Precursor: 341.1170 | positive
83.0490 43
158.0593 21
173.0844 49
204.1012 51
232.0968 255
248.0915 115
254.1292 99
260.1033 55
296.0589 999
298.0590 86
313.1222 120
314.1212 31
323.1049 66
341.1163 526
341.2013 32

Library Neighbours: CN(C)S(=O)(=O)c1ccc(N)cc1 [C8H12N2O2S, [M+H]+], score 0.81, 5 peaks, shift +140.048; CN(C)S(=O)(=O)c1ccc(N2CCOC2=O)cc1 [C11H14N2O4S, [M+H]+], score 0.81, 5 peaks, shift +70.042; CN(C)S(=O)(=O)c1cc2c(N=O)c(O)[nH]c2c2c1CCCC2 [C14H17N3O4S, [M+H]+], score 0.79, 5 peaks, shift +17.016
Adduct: [M+H-H2O]+
Candidate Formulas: C15H22N2O6S (+1.2 ppm), C9H21ClFN8O2P (+1.5 ppm), C16H18ClF3N4 (+8.6 ppm), C18H24ClFO2S (+9.3 ppm); 96 CHNOPSFCl formulas within 10 ppm
Formula: C15H22N2O6S
Fragments: 323.1049 C15H19N2O4S+, 313.1222 C14H21N2O4S+, 296.0589 C13H14NO5S+, 248.0915 C13H14NO4+, 232.0968 C13H14NO3+, 204.1012 C12H14NO2+, 173.0844 C11H11NO+, 83.0490 C5H7O+
Smiles: CN(C)S(=O)(=O)c1ccc(O)c(NC(=O)CC(C)(C)CC(=O)O)c1
Instrument: Bruker timsTOF Pro 2
Collision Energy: 20 eV
Ccs: 181.9
